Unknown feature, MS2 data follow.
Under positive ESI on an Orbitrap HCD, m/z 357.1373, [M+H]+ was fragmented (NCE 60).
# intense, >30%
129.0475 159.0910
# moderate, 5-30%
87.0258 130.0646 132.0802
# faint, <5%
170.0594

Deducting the [M+H]+ adduct from the precursor gives 357.1373 - 1.0073 = 356.1300 Da.
formula_candidates=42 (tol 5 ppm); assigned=C18H20N4O2S; error=-1.9 ppm; rdbe=11
Key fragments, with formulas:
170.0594 C11H8NO+, loss of C7H13N3OS
159.0910 C10H11N2+, loss of C8H10N2O2S; tryptophan immonium
132.0802 C9H10N+, loss of C9H11N3O2S
130.0646 C9H8N+, loss of C9H13N3O2S; indolylmethyl (quinolinium)
129.0475 C5H9N2S+, loss of C13H12N2O2
Proposed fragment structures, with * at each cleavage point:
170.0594 *C(=O)C(*)Cc1c[nH]c2ccccc12
159.0910 *NC(*)Cc1c[nH]c2ccccc12
132.0802 *Cc1c[nH]c2ccccc12
130.0646 *Cc1c[nH]c2ccccc12
Spectrum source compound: n1c(NC(=O)C(Cc2c[nH]c3ccccc23)NC(C)=O)sc(C)c1C, C18H20N4O2S.
